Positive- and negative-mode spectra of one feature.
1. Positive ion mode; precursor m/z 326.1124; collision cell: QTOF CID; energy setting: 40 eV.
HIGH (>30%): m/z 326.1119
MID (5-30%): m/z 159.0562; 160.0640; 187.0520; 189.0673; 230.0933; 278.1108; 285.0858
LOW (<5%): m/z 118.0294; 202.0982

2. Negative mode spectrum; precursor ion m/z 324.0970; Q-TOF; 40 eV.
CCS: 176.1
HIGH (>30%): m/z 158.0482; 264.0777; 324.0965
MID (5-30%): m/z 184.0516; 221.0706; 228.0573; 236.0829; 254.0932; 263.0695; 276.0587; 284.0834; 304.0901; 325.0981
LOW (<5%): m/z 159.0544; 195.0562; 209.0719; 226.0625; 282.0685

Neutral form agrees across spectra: 325.1051 from 326.1124 as [M+H]+; 325.1043 from 324.0970 as [M-H]-.
1. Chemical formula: C15H14F3N3O2
2. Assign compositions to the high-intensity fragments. from the [M-H]- precursor, 284.0834 C15H11FN3O2-, 264.0777 C15H10N3O2-, 236.0829 C14H10N3O-, 184.0516 C10H6N3O-, 158.0482 C9H6N2O-
3. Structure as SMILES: Cc1nc2cc(C(=O)N3CCCC3C(F)(F)F)ccc2c(=O)[nH]1
